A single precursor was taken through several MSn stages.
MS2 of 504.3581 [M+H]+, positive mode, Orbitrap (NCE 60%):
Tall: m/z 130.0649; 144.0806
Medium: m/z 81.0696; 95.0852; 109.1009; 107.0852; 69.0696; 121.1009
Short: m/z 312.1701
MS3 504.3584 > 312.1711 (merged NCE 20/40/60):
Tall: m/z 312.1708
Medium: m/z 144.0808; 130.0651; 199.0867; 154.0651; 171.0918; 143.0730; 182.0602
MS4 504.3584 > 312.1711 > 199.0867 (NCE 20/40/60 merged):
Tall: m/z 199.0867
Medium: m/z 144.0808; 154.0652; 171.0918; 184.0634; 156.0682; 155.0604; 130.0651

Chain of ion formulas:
C32H46N3O2+ -(C14H24)-> C18H22N3O2+ -(C6H11NO)-> C12H11N2O+
Candidate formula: C32H45N3O2. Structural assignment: CC(C)CC1NC(=O)C2CC34CC5C6(C)CCCC(C)(C)C6CCC5(C)N(c5ccccc53)C4N2C1=O.
